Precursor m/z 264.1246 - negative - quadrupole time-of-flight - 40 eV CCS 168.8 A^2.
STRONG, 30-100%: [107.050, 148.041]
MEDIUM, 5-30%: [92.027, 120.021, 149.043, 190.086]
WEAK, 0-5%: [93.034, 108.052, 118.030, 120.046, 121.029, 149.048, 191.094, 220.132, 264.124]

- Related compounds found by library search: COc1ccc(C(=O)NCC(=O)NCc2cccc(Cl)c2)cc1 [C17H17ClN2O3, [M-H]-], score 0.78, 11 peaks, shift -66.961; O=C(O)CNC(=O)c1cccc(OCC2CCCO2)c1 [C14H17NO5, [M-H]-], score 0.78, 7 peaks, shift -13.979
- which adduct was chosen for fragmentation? [M-H]-
- Neutral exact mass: 265.1314
- Possible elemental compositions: C14H19NO4 (+1.8 ppm), C15H15N5 (-3.3 ppm), C15H20FNS (+6.9 ppm); 12 CHNOPSFCl formulas within 10 ppm
- what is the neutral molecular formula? C14H19NO4
- What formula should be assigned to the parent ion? C14H18NO4-
- SMILES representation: CC(C)(C)C(NC(=O)c1ccc(OC)cc1)C(=O)O
